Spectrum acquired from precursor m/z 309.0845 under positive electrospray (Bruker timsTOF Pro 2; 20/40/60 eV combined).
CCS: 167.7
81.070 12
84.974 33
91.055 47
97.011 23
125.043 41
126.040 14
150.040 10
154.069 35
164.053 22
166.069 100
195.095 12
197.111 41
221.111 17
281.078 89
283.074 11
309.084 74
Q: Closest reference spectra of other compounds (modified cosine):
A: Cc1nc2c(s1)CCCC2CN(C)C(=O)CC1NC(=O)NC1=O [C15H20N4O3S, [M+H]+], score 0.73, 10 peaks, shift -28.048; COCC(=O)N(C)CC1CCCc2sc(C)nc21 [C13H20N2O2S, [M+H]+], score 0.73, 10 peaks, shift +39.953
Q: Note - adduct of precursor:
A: [M+H]+
Q: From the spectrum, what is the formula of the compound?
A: C13H16N4OS2
Q: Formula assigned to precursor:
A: C13H17N4OS2+
Q: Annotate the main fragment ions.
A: 197.111 C10H17N2S+, 166.069 C9H12NS+, 154.069 C8H12NS+, 125.043 C7H9S+, 97.011 C5H5S+
Q: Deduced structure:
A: n1nscc1C(=O)N(C)CC1CCCc2sc(C)nc21
